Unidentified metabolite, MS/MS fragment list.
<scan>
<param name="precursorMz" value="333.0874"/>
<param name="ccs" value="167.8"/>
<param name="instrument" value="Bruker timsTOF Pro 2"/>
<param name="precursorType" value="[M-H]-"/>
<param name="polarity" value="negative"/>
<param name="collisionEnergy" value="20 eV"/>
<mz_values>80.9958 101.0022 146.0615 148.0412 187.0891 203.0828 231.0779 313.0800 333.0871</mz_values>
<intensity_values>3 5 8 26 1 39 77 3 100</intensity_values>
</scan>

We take [M-H]-, so the intact neutral weighs 333.0874 + 1.0073 = 334.0947 Da.
formula_candidates=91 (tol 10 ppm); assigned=C14H14F4N2O3; error=+1.9 ppm; rdbe=7
Key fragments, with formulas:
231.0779 C12H11N2O3-, loss of C2H2F4
203.0828 C11H11N2O2-, loss of C3H2F4O
146.0615 C9H8NO-, loss of C5H5F4NO2
101.0022 C2HF4-, loss of C12H12N2O3
Solution: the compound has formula C14H14F4N2O3 and SMILES O=C1COc2ccccc2N1CCCNC(=O)C(F)(F)C(F)F.
